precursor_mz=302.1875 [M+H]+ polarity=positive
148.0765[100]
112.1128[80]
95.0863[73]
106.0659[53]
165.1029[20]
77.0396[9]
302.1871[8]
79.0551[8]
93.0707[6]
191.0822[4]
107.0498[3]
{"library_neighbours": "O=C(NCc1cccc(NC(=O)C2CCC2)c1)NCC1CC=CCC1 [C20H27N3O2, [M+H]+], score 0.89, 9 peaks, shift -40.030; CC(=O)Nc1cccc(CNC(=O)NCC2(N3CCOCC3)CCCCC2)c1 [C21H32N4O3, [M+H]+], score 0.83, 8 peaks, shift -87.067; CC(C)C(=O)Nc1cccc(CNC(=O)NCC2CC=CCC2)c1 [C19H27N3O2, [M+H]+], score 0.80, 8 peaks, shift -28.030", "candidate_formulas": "C14H24FN3O3 (+0.2 ppm), C17H23N3O2 (+4.0 ppm), C12H21F2N7 (-8.1 ppm), C14H24F5N (-8.9 ppm), C22H23N (-9.4 ppm); 17 CHNOPSFCl formulas within 10 ppm", "formula": "C17H23N3O2", "fragments": "165.1029 C9H13N2O+, 148.0765 C9H10NO+, 112.1128 C7H14N+, 106.0659 C7H8N+, 95.0863 C7H11+", "diagnostic_ions": "77.0396 = phenyl", "groups": "amide, urea, benzene ring", "smiles": "CC(=O)Nc1cccc(CNC(=O)NCC2CC=CCC2)c1", "instrument": "Bruker timsTOF Pro 2", "collision_energy": "stepped 20/40/60 eV", "ccs": "169.9"}
